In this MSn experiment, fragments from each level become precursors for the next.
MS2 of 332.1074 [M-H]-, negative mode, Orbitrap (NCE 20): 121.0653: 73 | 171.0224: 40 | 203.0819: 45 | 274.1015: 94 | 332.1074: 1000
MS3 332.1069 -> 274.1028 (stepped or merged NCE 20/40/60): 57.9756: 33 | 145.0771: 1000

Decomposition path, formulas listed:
C16H18N3O3S- -(C2H2O2)-> C14H16N3OS-
formula	C16H19N3O3S
name	2-(2,6-dimethylphenoxy)-N-(5-tetrahydro-2-furanyl-1,3,4-thiadiazol-2-yl)acetamide
smiles	Cc1cccc(C)c1OCC(=O)Nc1nnc(C2CCCO2)s1
